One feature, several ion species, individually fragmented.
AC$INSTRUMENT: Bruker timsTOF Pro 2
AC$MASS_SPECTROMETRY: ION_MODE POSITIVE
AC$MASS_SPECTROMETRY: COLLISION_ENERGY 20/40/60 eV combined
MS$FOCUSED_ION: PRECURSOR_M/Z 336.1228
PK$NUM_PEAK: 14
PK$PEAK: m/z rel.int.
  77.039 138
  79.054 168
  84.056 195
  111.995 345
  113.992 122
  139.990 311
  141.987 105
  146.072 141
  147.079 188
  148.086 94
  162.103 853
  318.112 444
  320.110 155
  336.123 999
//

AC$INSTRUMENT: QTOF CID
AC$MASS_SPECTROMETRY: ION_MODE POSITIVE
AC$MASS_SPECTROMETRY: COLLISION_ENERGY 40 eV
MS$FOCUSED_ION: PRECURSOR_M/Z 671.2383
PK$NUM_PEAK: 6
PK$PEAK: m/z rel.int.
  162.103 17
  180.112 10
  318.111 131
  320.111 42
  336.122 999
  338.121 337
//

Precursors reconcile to 335.1155 from 336.1228 as [M+H]+, 335.1155 from 671.2383 as [2M+H]+.
- Neutral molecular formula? C15H18ClN5O2
- Major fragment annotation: from the [2M+H]+ precursor, 336.122 C15H19ClN5O2+; 318.111 C15H17ClN5O+
- Report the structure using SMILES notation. Cn1cnnc1C1CC(O)C(CNC(=O)c2cncc(Cl)c2)C1
